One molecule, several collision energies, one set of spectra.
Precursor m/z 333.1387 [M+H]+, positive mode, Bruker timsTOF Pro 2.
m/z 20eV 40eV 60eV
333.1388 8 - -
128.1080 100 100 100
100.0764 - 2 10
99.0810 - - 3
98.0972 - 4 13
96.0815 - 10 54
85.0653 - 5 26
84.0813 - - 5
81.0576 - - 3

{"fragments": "128.1080 C7H14NO+, 100.0764 C5H10NO+, 98.0972 C6H12N+, 96.0815 C6H10N+, 85.0653 C5H9O+", "formula": "C16H20N4O2S", "smiles": "COC1CCCN(Cc2nnc(C(=O)Nc3ccccc3)s2)C1"}
